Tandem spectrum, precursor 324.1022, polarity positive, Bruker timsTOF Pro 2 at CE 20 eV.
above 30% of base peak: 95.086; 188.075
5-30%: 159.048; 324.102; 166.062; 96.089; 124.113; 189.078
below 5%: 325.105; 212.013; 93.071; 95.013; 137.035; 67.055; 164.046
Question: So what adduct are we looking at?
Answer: [M+H]+
Question: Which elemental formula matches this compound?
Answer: C14H17N3O4S
Question: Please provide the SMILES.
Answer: O=S(=O)(NCc1noc(-c2ccco2)n1)C1C2CCCCC21
